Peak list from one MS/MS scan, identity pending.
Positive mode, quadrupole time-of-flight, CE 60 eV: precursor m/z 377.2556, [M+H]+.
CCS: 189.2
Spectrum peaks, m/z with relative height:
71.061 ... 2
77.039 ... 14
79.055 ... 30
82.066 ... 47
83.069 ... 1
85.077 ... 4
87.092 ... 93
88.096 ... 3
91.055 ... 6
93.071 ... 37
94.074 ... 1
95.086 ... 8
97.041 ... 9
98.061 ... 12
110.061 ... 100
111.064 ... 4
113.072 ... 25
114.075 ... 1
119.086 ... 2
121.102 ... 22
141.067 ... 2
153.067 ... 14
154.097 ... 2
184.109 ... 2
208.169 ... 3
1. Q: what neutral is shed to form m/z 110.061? C14H25N3O2
2. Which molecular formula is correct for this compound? C20H32N4O3
3. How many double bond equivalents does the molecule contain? 7
4. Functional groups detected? amide, urea, piperazine
5. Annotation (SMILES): CCc1ncc(CNC(=O)N2CCN(C(=O)CCC3CCCCC3)CC2)o1
6. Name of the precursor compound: 4-(3-cyclohexylpropanoyl)-N-[(2-ethyl-1,3-oxazol-5-yl)methyl]piperazine-1-carboxamide
